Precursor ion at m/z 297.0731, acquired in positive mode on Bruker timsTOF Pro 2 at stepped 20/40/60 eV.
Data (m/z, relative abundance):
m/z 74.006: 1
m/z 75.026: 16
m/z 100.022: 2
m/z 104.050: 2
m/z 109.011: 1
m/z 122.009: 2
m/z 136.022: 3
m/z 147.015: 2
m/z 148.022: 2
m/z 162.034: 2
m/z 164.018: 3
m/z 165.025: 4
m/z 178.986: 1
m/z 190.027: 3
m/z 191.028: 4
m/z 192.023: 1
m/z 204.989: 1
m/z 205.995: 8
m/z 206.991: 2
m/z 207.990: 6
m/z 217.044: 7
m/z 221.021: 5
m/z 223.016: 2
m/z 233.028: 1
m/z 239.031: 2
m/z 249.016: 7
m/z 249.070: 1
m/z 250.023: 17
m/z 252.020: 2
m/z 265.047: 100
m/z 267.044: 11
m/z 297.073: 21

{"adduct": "[M+H]+", "precursor_ion": "C13H17N2O2S2+", "formula": "C13H16N2O2S2", "rdbe": "7", "groups": "methoxy; thioether; thiophene; pyrimidine", "smiles": "COCCn1c(SC)nc2sc3c(c2c1=O)CCC3", "name": "11-(2-methoxyethyl)-10-(methylsulfanyl)-7-thia-9,11-diazatricyclo[6.4.0.0,2,6]dodeca-1(8),2(6),9-trien-12-one"}
